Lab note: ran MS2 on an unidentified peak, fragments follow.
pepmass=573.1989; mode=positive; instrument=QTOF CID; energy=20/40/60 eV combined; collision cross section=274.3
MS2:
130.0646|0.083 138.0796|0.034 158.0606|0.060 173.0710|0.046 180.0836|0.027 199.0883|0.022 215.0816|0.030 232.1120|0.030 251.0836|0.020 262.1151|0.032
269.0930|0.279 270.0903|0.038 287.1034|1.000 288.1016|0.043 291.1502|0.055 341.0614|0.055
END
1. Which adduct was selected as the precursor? [2M+H]+
2. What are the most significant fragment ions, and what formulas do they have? 287.1034 C15H15N2O4+; 269.0930 C15H13N2O3+; 130.0646 C9H8N+
3. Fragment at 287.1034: C15H15N2O4+
4. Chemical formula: C15H14N2O4
5. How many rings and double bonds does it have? 10
6. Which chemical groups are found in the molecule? carboxylic acid, amide, benzene ring, pyridine
7. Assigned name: 2-{[(2-oxo-1,2-dihydroquinolin-4-yl)methyl]carbamoyl}cyclopropane-1-carboxylic acid
8. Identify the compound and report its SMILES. O=C(O)C1CC1C(=O)NCc1cc(=O)[nH]c2ccccc12
